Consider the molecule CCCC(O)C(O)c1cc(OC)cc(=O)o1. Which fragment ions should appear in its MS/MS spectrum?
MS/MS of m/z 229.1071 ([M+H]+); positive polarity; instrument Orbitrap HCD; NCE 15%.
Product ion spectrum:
strong (>30%): 229.1072 [C11H17O5+] 211.0967 [C11H15O4+] 141.0547 [C7H9O3+] 125.0233 [C6H5O3+]
medium (5-30%): 193.0860 [C11H13O3+] 157.0496 [C7H9O4+] 155.0339 [C7H7O4+] 139.0391 [C7H7O3+] 71.0491 [C4H7O+]
weak (<5%): 153.0546 [C8H9O3+] 111.0442 [C6H7O2+] 85.0648 [C5H9O+] 43.0543 [C3H7+]
